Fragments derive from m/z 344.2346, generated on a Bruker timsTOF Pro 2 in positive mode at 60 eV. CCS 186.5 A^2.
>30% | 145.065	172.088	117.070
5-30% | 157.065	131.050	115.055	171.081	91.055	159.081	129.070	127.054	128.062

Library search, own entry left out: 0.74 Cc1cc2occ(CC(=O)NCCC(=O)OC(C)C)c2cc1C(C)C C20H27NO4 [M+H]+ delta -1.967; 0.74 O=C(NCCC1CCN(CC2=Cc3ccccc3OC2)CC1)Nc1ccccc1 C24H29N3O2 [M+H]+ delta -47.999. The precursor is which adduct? [M+H]+. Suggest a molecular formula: C20H29N3O2. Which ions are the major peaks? 145.065 C10H9O+, 131.050 C9H7O+, 117.070 C9H9+. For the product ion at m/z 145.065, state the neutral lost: C10H21N3O. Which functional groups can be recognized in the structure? amide, tertiary amine, benzene ring, piperazine, furan. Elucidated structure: Cc1c(C(NC(=O)CN2CCN(C)CC2)C(C)C)oc2ccccc12.
